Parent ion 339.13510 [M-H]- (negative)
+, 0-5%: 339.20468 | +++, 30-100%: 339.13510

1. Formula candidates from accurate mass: C19H20N2O4 (+0.2 ppm), C9H18F2N8O4 (+1.4 ppm), C12H20N8O2S (-1.8 ppm), C20H21FN2S (+4.2 ppm), C22H19F3 (-4.4 ppm); 30 CHNOPSFCl formulas within 5 ppm
2. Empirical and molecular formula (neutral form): C19H20N2O4
3. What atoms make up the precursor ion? C19H19N2O4-
4. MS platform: Orbitrap ID-X
5. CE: NCE 20
